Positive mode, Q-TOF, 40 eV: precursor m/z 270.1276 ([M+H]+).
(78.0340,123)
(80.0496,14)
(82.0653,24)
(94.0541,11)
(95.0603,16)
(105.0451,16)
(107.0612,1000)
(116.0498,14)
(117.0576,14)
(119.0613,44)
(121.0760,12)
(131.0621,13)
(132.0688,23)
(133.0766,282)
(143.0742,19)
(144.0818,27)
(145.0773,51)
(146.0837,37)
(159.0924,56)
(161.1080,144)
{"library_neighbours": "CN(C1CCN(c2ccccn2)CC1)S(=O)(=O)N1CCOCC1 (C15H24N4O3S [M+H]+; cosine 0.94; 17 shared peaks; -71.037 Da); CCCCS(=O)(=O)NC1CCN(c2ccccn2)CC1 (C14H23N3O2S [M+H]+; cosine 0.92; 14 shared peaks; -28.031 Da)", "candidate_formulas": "C12H19N3O2S (+2.0 ppm), C10H24NO3PS (-4.2 ppm), C9H17F2N3O4 (+6.0 ppm); 18 CHNOPSFCl formulas within 10 ppm", "formula": "C12H19N3O2S", "fragments": "161.1080 C10H13N2+; 159.0924 C10H11N2+; 133.0766 C8H9N2+; 107.0612 C6H7N2+; 78.0340 C5H4N+", "smiles": "CN(C1CCN(c2ccccn2)CC1)S(C)(=O)=O"}
